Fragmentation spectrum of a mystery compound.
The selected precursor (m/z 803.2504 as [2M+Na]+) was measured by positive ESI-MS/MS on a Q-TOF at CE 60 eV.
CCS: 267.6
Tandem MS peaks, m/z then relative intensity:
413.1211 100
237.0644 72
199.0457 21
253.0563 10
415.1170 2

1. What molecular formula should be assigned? C19H17F3N4O2
2. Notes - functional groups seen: amide, benzene ring, pyridine, pyrimidine, trifluoromethyl
3. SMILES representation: Cc1cccc2c(=O)n(CCC(=O)N(CC(F)(F)F)c3ccccn3)cnc12
